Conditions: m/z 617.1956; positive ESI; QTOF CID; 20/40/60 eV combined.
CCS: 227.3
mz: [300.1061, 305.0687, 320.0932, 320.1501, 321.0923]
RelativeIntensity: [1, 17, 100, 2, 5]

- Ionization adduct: [2M+Na]+
- Molecular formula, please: C14H19NO4S
